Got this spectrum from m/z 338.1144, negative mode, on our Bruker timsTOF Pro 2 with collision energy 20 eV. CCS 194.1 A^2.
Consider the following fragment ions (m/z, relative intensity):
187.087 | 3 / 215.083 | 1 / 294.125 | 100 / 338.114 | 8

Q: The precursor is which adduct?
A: [M-H]-
Q: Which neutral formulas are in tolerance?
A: C18H17N3O4 (-0.7 ppm), C8H21ClF3N7S (-0.9 ppm), C11H22FN5O2S2 (+5.3 ppm), C17H22ClNO4 (-6.1 ppm), C13H20ClF6N (+8.3 ppm); 64 CHNOPSFCl formulas within 10 ppm
Q: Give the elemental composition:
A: C18H17N3O4
Q: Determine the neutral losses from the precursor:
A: CO2 (carbon dioxide) to 294.125
Q: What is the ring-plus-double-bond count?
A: 12
Q: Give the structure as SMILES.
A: O=C(NC1CCN(Cc2ccccc2)C1=O)c1ccc(C(=O)O)nc1
Q: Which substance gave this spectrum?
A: 5-[(1-benzyl-2-oxopyrrolidin-3-yl)carbamoyl]pyridine-2-carboxylic acid
